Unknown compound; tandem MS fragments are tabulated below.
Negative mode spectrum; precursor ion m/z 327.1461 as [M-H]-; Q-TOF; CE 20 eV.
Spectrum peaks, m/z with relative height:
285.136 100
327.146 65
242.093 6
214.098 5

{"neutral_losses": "C2H2O (ketene) to 285.136", "formula": "C17H20N4O3", "smiles": "CC(=O)N1CCOC(C(=O)Nc2cn(C)nc2-c2ccccc2)C1"}
